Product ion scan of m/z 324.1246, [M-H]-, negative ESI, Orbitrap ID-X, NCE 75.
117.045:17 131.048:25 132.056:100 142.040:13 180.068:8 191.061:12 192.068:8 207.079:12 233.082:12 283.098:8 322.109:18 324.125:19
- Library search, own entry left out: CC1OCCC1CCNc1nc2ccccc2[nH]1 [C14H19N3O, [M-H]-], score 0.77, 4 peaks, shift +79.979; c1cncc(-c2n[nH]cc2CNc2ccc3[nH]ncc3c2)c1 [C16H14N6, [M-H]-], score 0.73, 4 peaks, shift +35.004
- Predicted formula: C20H15N5
- Annotated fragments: 132.056 C7H6N3-; 131.048 C7H5N3-; 117.045 C7H5N2-
- Degrees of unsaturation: 16
- What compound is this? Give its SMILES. c1c(Nc2nc3ccccc3[nH]2)cccc1-c1nc2ccccc2[nH]1
